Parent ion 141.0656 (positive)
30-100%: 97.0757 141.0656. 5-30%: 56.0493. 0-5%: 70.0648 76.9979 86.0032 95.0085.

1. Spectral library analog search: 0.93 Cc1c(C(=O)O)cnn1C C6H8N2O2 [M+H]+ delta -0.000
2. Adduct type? [M+H]+
3. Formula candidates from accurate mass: C6H8N2O2 (-1.8 ppm)
4. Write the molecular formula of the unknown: C6H8N2O2
5. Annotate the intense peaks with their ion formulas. 97.0757 C5H9N2+
6. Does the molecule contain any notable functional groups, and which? carboxylic acid; pyrazole
7. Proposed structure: Cc1n[nH]c(C)c1C(=O)O
8. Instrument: Orbitrap ID-X
9. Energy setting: NCE 20%
